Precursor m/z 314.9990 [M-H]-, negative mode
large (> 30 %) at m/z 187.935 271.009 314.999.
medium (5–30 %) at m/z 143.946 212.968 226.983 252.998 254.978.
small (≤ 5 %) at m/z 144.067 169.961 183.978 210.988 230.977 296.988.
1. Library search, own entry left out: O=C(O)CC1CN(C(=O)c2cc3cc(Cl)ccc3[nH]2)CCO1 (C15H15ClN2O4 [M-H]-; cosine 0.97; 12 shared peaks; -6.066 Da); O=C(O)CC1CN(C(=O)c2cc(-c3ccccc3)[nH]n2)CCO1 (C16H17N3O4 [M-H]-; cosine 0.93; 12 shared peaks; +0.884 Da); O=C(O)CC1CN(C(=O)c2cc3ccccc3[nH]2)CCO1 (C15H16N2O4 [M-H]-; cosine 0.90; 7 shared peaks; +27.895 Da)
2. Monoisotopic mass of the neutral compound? 316.0059
3. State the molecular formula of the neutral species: C11H13BrN2O4
4. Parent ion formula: C11H12BrN2O4-
5. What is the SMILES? O=C(O)CC1CN(C(=O)c2cc(Br)c[nH]2)CCO1
6. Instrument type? Bruker timsTOF Pro 2
7. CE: 20 eV
8. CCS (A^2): 158.9
